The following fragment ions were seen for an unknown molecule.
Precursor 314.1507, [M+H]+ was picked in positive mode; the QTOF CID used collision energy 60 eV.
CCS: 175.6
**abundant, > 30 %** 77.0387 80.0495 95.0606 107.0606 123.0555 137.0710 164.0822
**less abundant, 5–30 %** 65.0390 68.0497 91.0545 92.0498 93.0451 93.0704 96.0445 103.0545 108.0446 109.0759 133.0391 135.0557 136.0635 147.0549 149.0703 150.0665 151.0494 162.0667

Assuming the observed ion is [M+H]+, M is 314.1507 - 1.0073 = 313.1434 Da.
Formula: C17H19N3O3, +2.5 ppm, RDBE 10 (one of 34 candidates at 10 ppm).
Working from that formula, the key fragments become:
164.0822 C8H10N3O+, loss of C9H10O2
137.0710 C7H9N2O+, loss of C10H11NO2
123.0555 C6H7N2O+, loss of C11H13NO2
107.0606 C6H7N2+, loss of C11H13NO3
95.0606 C5H7N2+, loss of C12H13NO3
80.0495 C5H6N+, loss of C12H14N2O3
77.0387 C6H5+, loss of C11H15N3O3; phenyl
Structural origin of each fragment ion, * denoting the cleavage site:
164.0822 *N1CCc2c(ncn(C)c2=O)C1
77.0387 *c1ccccc1
Taken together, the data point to 3-methyl-7-(2-phenoxypropanoyl)-3H,4H,5H,6H,7H,8H-pyrido[3,4-d]pyrimidin-4-one (C17H19N3O3; O=c1c2c(ncn1C)CN(C(=O)C(C)Oc1ccccc1)CC2).
